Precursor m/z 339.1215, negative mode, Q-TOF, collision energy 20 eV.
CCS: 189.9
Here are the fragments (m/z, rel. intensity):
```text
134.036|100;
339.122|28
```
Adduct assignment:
[M-H]-
Neutral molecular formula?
C16H16N6O3
How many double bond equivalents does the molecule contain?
12
Give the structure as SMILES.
c12ccccn1c(=O)n(CCC(=O)Nc1ccc(NC(N)=O)cc1)n2
